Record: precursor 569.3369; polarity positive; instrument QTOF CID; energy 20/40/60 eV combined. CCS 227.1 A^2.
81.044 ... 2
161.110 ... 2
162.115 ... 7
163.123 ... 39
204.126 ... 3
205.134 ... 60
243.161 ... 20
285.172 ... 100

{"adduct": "[2M+H]+", "neutral_mass": "284.1637", "formula": "C16H20N4O", "smiles": "CC(=O)N1CC(C)CN(Cc2cc[nH]n2)c2ccccc21", "name": "1-{3-methyl-5-[(1H-pyrazol-3-yl)methyl]-2,3,4,5-tetrahydro-1H-1,5-benzodiazepin-1-yl}ethan-1-one"}
